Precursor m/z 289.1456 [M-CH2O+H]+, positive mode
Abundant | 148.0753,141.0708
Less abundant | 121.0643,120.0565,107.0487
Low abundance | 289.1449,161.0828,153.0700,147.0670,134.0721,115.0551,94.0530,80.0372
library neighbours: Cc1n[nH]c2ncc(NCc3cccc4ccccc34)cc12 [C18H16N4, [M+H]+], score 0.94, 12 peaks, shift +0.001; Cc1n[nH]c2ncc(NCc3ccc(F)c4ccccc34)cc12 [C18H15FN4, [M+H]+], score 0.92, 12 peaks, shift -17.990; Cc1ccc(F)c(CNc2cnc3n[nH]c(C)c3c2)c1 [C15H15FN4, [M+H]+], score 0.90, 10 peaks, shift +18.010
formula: C16H19FN4O2
name: N-{[(2R,3S)-2-(4-fluorophenyl)oxolan-3-yl]methyl}-3-(4H-1,2,4-triazol-3-yl)propanamide
smiles: O=C(CCc1nnc[nH]1)NCC1CCOC1c1ccc(F)cc1
instrument: Bruker timsTOF Pro 2
collision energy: 40 eV
ccs: 172.0
